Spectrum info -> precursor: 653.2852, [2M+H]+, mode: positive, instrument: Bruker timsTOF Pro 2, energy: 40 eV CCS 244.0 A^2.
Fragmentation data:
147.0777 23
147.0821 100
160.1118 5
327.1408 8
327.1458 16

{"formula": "C17H18N4O3", "smiles": "CC(C)c1ccc(C(=O)NCCn2cc(C#N)c(=O)[nH]c2=O)cc1"}
